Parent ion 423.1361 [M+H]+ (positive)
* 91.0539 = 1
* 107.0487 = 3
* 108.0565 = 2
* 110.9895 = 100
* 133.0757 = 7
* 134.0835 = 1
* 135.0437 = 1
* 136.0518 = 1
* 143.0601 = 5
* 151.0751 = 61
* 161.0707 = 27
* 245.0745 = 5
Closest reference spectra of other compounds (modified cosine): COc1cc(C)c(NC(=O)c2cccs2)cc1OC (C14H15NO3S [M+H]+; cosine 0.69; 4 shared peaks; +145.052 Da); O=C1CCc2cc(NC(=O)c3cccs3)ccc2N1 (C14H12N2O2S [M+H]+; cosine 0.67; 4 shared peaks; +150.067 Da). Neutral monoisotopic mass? 422.1300. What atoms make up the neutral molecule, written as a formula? C23H22N2O4S. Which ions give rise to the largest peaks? 161.0707 C9H9N2O+; 151.0751 C9H11O2+; 110.9895 C5H3OS+. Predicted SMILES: COc1ccc(CC(=O)Nc2ccc3c(c2)N(C(=O)c2cccs2)CC3)cc1OC. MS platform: Orbitrap ID-X. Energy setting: 60% (normalized).
